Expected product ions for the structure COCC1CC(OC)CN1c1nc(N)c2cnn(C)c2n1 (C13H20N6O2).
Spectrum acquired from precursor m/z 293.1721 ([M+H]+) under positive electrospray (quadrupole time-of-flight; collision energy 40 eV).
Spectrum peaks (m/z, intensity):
30-100% | 148.062 [C6H6N5+], 164.081, 188.082, 189.089 [C8H9N6+], 212.094 [C11H10N5+], 229.120 [C11H13N6+]
5-30% | 82.066 [C5H8N+], 107.061, 123.067, 177.089 [C7H9N6+], 203.105 [C9H11N6+], 261.146 [C12H17N6O+]
CCS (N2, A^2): 167.1
